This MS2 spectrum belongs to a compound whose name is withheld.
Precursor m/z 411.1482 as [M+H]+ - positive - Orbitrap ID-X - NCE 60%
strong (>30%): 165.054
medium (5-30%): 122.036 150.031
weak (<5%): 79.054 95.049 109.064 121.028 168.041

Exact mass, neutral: 410.1413. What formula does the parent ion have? C21H23N4O3S+. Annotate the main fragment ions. 165.054 C9H9O3+, 121.028 C7H5O2+, 95.049 C6H7O+. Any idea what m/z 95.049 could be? C6H7O+. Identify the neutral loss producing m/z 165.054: C12H14N4S. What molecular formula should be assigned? C21H22N4O3S. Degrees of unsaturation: 13. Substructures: amide, methoxy, benzene ring, piperazine, thiophene. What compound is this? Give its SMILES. COc1cccc(C(=O)N2CCN(c3ccc(-c4cccs4)nn3)CC2)c1OC.
